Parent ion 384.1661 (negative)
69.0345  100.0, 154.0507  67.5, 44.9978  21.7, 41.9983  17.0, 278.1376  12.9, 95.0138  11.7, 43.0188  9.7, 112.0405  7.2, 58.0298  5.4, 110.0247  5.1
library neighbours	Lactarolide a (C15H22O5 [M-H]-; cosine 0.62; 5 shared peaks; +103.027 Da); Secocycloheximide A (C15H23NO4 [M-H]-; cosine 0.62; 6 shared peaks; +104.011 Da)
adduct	[M+HCOO]-
neutral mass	339.1682
candidate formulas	C17H25NO6 (-0.9 ppm), C13H21F4N5O (-1.0 ppm), C11H26FN7S2 (+1.1 ppm), C10H22FN7O5 (+3.7 ppm), C10H22F5N5O2 (-4.3 ppm); 16 CHNOPSFCl formulas within 5 ppm
formula	C17H25NO6
fragments	154.0507 C7H8NO3-; 112.0405 C5H6NO2-; 95.0138 C5H3O2-; 69.0345 C4H5O-; 58.0298 C2H4NO-; 44.9978 CHO2-; 43.0188 C2H3O-; 41.9983 CNO-
diagnostic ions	41.9983 = cyanate
np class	Alkaloids; Lysine alkaloids; Piperidine alkaloids
name	Acetoxycycloheximide
smiles	CC(=O)OC1(C)CC(C)C(=O)C(C(O)CC2CC(=O)NC(=O)C2)C1
instrument	Orbitrap ID-X, MSn scans merged into one pseudo-MS2
collision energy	NCE 15/20/40/60 merged
